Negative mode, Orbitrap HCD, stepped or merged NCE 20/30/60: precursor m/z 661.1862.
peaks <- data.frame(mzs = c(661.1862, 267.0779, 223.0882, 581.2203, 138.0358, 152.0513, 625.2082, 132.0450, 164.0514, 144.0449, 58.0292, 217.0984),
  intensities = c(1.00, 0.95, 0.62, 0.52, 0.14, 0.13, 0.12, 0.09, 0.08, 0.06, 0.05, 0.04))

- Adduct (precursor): [M+Cl]-
- What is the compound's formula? C31H32F2N4O8
- Annotated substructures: carboxylic acid, amide, alcohol, aniline nitrogen, carbamate, benzene ring, pyridine
- Proposed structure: CC(=O)NCC1CN(c2ccc(OCC3(O)CCN(c4cc5c(cc4F)c(=O)c(C(=O)O)cn5C4CC4)CC3)c(F)c2)C(=O)O1
